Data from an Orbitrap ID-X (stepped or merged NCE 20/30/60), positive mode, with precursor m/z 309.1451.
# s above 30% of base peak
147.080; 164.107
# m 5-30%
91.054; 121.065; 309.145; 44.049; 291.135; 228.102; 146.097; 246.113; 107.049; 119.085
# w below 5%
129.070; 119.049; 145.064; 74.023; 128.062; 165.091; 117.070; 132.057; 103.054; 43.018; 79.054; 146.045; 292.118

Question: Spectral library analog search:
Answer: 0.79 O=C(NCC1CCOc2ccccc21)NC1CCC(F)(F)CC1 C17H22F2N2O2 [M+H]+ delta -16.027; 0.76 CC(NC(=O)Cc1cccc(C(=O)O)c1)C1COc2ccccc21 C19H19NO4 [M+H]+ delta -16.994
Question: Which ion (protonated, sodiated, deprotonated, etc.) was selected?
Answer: [M+H-H2O]+
Question: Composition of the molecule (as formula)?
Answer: C15H22N2O6
Question: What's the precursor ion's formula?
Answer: C15H21N2O5+
Question: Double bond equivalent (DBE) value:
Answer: 6
Question: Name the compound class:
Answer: Carboxylic acids and derivatives / Amino acids, peptides, and analogues
Question: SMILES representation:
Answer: CC(NC(=O)C(N)CC(O)C(=O)O)C(O)C12CC1CC=CC2=O
